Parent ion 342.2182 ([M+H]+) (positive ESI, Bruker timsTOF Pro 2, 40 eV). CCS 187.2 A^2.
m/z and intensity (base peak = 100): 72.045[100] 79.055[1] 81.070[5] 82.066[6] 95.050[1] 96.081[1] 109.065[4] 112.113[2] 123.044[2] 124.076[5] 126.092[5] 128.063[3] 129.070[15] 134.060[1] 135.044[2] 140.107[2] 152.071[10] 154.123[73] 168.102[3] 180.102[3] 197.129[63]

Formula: C20H27N3O2. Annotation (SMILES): CN(C)C(=O)CC1CCN(C(=O)NC2C3Cc4ccccc4C32)CC1.
